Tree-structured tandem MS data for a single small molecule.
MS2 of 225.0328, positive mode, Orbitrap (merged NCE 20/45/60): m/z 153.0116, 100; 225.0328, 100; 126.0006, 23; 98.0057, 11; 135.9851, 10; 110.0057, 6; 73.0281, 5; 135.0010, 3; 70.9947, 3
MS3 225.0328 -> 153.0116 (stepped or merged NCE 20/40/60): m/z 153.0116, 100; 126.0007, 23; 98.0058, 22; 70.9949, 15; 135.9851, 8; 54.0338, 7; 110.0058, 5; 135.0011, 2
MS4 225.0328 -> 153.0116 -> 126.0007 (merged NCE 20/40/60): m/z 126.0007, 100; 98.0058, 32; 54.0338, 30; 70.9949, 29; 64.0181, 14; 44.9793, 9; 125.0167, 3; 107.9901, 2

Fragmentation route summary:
C9H9N2O3S+ -(C3H4O2)-> C6H5N2OS+ -(CHN)-> C5H4NOS+
Q: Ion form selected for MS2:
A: [M+H]+
Q: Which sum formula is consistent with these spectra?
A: C9H8N2O3S
Q: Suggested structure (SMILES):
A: O=C(O)CCn1cnc2ccsc2c1=O
